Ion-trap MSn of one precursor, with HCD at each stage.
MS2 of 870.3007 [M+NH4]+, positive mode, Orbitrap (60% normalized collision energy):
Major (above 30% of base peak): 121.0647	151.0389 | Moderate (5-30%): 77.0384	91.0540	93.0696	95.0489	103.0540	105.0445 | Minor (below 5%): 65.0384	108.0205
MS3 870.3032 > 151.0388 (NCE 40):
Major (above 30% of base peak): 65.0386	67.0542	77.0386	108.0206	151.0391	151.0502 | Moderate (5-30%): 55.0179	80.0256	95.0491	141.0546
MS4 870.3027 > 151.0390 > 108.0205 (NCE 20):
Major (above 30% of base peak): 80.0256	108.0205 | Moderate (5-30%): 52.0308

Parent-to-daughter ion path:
C39H52NO21+ -(C31H45NO18)-> C8H7O3+ -(C2H3O)-> C6H4O2+
Formula: C39H48O21
Class: Hydrolyzable tannins
Smiles: COC(=O)C1=COC(OC2OC(CO)C(O)C(O)C2O)C(=CCOC(=O)c2ccc(OC3OC(CO)C(O)C(O)C3O)c(OC)c2)C1CC(=O)OCCc1ccc(O)cc1
